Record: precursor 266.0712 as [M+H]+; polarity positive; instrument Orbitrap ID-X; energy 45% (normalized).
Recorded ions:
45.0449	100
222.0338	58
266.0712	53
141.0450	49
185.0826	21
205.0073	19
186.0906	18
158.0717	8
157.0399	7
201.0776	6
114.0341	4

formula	C10H11N5O2S
fragments	186.0906 C10H10N4+, 185.0826 C10H9N4+
class	Benzenesulfonamides
smiles	Nc1cc(Nc2ccc(S(N)(=O)=O)cc2)ncn1
name	4-[(6-AMINO-4-PYRIMIDINYL)AMINO]BENZENESULFONAMIDE
